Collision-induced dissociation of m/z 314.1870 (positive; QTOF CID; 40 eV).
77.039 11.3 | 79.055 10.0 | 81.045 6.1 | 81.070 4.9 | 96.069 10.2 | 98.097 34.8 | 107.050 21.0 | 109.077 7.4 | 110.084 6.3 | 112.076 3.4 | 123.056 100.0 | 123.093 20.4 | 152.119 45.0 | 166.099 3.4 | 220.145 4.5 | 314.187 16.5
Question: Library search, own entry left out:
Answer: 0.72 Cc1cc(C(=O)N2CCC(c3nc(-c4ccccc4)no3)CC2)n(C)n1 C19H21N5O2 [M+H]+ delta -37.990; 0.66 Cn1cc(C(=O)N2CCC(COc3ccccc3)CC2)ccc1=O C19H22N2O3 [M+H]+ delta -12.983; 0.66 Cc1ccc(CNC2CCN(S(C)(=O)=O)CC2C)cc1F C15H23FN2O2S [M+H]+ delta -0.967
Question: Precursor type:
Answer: [M+H]+
Question: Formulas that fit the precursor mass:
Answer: C10H25ClFN7O (+1.3 ppm), C18H23N3O2 (+2.2 ppm), C17H28ClNO2 (-3.6 ppm); 25 CHNOPSFCl formulas within 10 ppm
Question: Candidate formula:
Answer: C18H23N3O2
Question: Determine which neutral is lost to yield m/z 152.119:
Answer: C10H10O2
Question: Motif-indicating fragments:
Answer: 77.039 = phenyl
Question: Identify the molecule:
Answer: 1-(1,3-dimethyl-1H-pyrazole-5-carbonyl)-4-(phenoxymethyl)piperidine
Question: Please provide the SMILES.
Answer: Cc1cc(C(=O)N2CCC(COc3ccccc3)CC2)n(C)n1
